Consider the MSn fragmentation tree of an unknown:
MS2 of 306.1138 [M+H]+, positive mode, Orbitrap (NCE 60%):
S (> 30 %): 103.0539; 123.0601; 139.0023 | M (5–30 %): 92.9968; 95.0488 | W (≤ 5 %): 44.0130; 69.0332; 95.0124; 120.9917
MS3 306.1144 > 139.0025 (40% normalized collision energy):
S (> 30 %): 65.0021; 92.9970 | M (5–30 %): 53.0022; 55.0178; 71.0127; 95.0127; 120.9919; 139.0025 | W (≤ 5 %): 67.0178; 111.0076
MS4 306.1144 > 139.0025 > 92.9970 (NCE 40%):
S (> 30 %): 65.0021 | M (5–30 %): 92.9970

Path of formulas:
C16H17FNO4+ -(C10H14FN)-> C6H3O4+ -(CH2O2)-> C5HO2+
Formula: C16H16FNO4
Name: 5-{ethyl[1-(4-fluorophenyl)ethyl]carbamoyl}furan-3-carboxylic acid
Smiles: CCN(C(=O)c1cc(C(=O)O)co1)C(C)c1ccc(F)cc1
